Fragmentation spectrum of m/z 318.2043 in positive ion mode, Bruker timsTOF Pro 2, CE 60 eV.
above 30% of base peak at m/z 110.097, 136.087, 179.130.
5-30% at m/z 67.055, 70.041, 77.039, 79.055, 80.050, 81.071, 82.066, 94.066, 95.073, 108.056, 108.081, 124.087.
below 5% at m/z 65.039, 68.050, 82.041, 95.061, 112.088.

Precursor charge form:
[M+H]+
What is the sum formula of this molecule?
C15H23N7O
Q: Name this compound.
N-(1,3-dimethyl-1H-pyrazol-5-yl)-2-{3-[(1H-1,2,4-triazol-1-yl)methyl]piperidin-1-yl}acetamide
Structure, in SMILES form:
Cc1cc(NC(=O)CN2CCCC(Cn3cncn3)C2)n(C)n1
